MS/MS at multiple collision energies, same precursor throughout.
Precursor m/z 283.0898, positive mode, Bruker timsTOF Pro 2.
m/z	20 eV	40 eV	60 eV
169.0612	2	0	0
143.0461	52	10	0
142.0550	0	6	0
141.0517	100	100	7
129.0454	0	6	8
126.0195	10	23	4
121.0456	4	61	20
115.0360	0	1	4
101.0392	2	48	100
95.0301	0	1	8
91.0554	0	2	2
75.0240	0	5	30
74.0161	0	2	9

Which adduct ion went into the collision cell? [M+H]+. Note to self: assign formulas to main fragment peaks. 143.0461 C5H7N2O3+; 141.0517 C8H7F2+; 126.0195 C5H4NO3+. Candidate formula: C13H12F2N2O3. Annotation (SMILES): COc1cc(C(=O)NC(C)c2c(F)cccc2F)on1.
